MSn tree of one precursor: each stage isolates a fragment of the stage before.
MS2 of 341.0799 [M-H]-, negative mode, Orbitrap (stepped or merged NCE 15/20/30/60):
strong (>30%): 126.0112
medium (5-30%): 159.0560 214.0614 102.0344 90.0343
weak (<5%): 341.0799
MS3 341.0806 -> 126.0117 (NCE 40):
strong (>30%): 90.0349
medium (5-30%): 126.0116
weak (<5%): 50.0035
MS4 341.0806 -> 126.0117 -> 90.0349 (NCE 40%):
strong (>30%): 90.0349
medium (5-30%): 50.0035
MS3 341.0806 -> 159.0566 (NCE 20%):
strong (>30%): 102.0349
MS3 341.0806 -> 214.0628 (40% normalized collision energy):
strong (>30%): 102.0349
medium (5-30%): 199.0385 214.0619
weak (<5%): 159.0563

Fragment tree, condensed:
C17H14ClN4O2- -(C11H9N3O2)-> C6H5ClN- -(ClH)-> C6H4N-
C17H14ClN4O2- -(C8H7ClN2O)-> C9H7N2O-
C17H14ClN4O2- -(C6H6ClN)-> C11H8N3O2-
Q: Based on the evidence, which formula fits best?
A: C17H15ClN4O2
Q: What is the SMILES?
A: Cn1nc(CNC(=O)Nc2ccccc2Cl)c2ccccc2c1=O
